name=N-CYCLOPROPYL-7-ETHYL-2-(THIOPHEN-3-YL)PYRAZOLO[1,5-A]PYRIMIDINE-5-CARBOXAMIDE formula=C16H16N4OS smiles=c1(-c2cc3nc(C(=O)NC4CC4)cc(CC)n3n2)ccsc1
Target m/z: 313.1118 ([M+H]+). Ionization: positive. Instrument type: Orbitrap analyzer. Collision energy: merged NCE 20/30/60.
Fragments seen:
**large, >30%** 176.0277; 246.0693
**medium, 5-30%** 53.0385; 188.0277; 213.0355; 228.0590; 313.1115
